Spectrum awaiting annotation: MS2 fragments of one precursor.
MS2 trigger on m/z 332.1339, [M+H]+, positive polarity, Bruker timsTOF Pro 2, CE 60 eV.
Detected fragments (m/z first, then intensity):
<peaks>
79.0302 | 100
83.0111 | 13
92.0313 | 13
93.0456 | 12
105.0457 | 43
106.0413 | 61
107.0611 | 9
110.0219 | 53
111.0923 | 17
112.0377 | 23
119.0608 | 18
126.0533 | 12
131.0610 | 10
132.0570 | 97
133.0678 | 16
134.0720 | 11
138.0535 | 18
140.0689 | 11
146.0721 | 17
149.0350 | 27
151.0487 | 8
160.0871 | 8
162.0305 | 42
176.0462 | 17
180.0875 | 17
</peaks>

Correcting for [M+H]+, the parent compound comes out at 332.1339 - 1.0073 = 331.1266 Da.
Accurate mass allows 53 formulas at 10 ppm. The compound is C13H16F3N5O2 (+3.1 ppm, 7 rings plus double bonds).
Sub-formulas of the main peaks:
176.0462 C8H6N3O2+, loss of C5H11F3N2
162.0305 C7H4N3O2+, loss of C6H13F3N2
138.0535 C5H7F3N+, loss of C8H10N4O2
119.0608 C7H7N2+, loss of C6H10F3N3O2
112.0377 C3H5F3N+, loss of C10H12N4O2
111.0923 C6H11N2+, loss of C7H6F3N3O2
110.0219 C3H3F3N+, loss of C10H14N4O2
Bond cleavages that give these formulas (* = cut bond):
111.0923 *CN1CCCN(*)CC1
The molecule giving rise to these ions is C1CCN(C(=O)c2nccnc2C(N)=O)CCN1CC(F)(F)F (C13H16F3N5O2).
